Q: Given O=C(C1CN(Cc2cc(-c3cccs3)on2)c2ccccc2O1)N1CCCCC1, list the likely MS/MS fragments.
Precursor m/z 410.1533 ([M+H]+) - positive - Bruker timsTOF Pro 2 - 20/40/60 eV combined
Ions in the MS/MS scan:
m/z (Th) | 84.0808 | 86.0964 | 98.0966 | 110.9901 | 112.0760 | 120.0447 | 138.0917 | 140.1074 | 146.0604 | 148.0761 | 174.0555 | 259.1445 | 410.1533
INTENSITY | 18 | 8 | 7 | 6 | 9 | 16 | 9 | 10 | 5 | 49 | 14 | 100 | 19
label | C5H10N+ | C5H12N+ | C6H12N+ | - | C6H10NO+ | C7H6NO+ | C8H12NO+ | C8H14NO+ | C9H8NO+ | C9H10NO+ | C10H8NO2+ | C15H19N2O2+ | C22H24N3O3S+
